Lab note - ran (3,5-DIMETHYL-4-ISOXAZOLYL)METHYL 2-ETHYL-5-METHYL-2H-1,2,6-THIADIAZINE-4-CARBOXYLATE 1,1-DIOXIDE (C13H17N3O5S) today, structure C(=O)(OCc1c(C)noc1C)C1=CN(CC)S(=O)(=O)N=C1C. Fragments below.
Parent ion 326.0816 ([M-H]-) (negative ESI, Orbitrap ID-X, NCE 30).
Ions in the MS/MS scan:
63.9617, 17 [O2S-] | 77.9647, 7 [NO2S-] | 79.9566, 10 [O3S-] | 81.0450, 22 | 95.9753, 10 | 109.0762, 27 [C6H9N2-] | 123.0190, 8 | 125.0346, 21 | 125.0710, 8 [C6H9N2O-] | 135.0554, 4 [C7H7N2O-] | 137.0709, 6 [C7H9N2O-] | 152.0580, 9 [C7H8N2O2-] | 153.0657, 100 [C7H9N2O2-] | 173.0376, 99 [C6H9N2O2S-] | 217.0272, 28 [C7H9N2O4S-] | 326.0795, 8 [C13H16N3O5S-]
